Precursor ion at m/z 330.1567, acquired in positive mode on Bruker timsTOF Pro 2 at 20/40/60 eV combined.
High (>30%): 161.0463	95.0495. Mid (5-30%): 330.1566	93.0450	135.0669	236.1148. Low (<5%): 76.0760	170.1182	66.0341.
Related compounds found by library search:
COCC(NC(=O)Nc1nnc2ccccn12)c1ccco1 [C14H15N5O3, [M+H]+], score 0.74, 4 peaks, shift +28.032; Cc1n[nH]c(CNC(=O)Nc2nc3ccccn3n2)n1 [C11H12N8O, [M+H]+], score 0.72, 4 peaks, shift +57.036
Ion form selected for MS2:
[M+H]+
Formula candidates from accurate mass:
C16H19N5O3 (+1.9 ppm), C12H24FNO8 (+2.5 ppm), C11H19F4N5O2 (+5.9 ppm); 40 CHNOPSFCl formulas within 10 ppm
Predicted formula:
C16H19N5O3
Propose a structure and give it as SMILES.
COCCN(Cc1ccc(C)o1)C(=O)Nc1nnc2ccccn12
Record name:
3-(2-methoxyethyl)-3-[(5-methylfuran-2-yl)methyl]-1-{[1,2,4]triazolo[4,3-a]pyridin-3-yl}urea
